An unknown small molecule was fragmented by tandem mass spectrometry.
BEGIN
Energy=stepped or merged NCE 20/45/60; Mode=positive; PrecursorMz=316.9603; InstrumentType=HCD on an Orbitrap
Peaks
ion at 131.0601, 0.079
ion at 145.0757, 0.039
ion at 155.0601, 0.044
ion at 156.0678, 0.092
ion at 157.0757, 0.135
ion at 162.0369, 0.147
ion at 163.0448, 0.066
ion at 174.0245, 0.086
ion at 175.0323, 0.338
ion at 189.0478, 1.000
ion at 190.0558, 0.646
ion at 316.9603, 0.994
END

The [M+H]+ assignment implies a neutral mass of 316.9603 - 1.0073 = 315.9530 Da.
Elemental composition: C10H9IN2S, -0.3 ppm, RDBE 7.
Fragment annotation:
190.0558 C10H10N2S+, loss of an iodine radical (I)
189.0478 C10H9N2S+, loss of hydrogen iodide (HI)
175.0323 C9H7N2S+, loss of CH3I
174.0245 C9H6N2S+, loss of CH4I
Observed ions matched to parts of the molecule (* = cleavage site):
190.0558 *c1c(C)sc(C)c1-c1ccncn1
189.0478 *c1c(C)sc(C)c1-c1ccncn1
ID: Cc1sc(C)c(-c2ccncn2)c1I  FORMULA: C10H9IN2S
